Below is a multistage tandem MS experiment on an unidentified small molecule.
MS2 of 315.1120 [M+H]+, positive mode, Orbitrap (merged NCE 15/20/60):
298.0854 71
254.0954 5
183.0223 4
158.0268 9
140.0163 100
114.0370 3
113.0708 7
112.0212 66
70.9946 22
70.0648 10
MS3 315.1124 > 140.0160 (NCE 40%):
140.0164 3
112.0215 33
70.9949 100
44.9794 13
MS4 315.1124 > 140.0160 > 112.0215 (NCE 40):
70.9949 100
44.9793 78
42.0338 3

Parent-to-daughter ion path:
C12H19N4O4S+ -(C6H13N3O3)-> C6H6NOS+ -(CO)-> C5H6NS+
{"formula": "C12H18N4O4S", "smiles": "Cc1nc(C)c(C(=O)NC(CCCNC(N)=O)C(=O)O)s1"}
